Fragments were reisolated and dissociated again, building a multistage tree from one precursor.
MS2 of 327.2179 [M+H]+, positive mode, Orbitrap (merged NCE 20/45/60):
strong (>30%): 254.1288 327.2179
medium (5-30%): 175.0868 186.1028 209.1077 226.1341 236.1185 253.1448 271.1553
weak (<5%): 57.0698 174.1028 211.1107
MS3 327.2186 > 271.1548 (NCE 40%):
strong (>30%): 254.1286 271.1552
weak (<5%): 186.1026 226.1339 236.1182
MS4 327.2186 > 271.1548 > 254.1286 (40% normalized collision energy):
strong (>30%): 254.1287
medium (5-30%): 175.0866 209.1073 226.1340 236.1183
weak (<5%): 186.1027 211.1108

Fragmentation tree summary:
C19H27N4O+ -(C4H8)-> C15H19N4O+ -(H3N)-> C15H16N3O+
Question: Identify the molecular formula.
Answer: C19H26N4O
Question: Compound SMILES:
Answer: C1C(C(=O)NC(C)(C)C)CCN1c1ccc2c(C)cc(C)nc2n1
